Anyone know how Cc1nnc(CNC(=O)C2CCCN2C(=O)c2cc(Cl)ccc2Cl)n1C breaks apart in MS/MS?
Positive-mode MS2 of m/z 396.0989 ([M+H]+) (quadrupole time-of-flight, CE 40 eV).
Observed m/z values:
172.9561	100
242.0142	13
127.0986	8
110.0723	5
